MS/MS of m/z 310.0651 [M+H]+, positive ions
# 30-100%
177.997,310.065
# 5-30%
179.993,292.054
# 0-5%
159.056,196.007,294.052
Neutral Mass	309.0572
Candidate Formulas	C8H13ClFN7OS (+1.1 ppm), C13H12FN3O3S (-1.7 ppm), C16H11N3O2S (+2.0 ppm), C6H18ClFN5O2PS (-4.3 ppm), C12H11N3O7 (-6.1 ppm); 65 CHNOPSFCl formulas within 10 ppm
Formula	C16H11N3O2S
Precursor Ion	C16H12N3O2S+
Neutral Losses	H2O (water) to 292.054
Name	2-(furan-2-yl)-N-(1H-indol-4-yl)-1,3-thiazole-4-carboxamide
Smiles	O=C(Nc1cccc2[nH]ccc12)c1csc(-c2ccco2)n1
Instrument	Bruker timsTOF Pro 2
Collision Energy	20 eV
Ccs	169.6
